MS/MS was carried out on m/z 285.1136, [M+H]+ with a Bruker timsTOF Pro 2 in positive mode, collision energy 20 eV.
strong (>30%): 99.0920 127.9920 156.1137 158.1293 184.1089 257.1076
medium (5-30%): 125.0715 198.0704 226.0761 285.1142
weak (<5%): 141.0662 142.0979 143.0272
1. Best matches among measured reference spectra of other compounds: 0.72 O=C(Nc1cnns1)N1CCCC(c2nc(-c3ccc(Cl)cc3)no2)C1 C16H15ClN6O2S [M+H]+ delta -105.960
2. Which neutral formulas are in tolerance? C10H16N6O2S (+2.7 ppm), C11H18F2O6 (-2.9 ppm), C9H18ClFN4O3 (+4.1 ppm), C15H18F2OS (+5.9 ppm), C9H20N2O6S (+7.4 ppm); 32 CHNOPSFCl formulas within 10 ppm
3. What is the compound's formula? C10H16N6O2S
4. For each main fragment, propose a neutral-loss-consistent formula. 184.1089 C8H14N3O2+; 158.1293 C7H16N3O+; 127.9920 C3H2N3OS+
5. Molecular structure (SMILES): s1nncc1NC(=O)N1CCN(CC(=O)NC)CC1
